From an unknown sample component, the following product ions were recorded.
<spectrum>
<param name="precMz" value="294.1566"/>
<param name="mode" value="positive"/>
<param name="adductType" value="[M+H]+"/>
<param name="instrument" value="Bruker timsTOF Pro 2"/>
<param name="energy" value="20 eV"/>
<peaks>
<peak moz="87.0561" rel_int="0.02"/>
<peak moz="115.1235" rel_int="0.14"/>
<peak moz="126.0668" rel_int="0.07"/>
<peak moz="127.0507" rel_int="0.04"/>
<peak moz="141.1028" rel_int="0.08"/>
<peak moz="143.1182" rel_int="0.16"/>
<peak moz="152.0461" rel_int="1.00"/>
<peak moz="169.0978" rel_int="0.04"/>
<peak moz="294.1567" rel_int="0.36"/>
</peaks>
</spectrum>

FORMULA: C13H19N5O3
NAME: N-(2-methoxypyrimidin-4-yl)-3-oxo-2-(propan-2-yl)piperazine-1-carboxamide
SMILES: n1ccc(NC(=O)N2CCNC(=O)C2C(C)C)nc1OC
